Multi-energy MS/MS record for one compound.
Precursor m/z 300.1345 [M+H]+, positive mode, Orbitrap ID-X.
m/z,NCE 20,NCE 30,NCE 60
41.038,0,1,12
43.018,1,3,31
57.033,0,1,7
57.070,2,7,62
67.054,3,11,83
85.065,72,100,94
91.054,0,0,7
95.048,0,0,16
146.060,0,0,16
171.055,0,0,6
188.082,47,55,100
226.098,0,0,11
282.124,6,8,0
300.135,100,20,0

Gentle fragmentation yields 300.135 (C16H18N3O3+) as the main ion, while stronger fragmentation makes 188.082 (C10H10N3O+) the main ion.
formula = C16H17N3O3
smiles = O=C(Nc1ncc(Oc2ccccc2)cn1)C1CCCCO1
name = N-(5-phenoxypyrimidin-2-yl)oxane-2-carboxamide
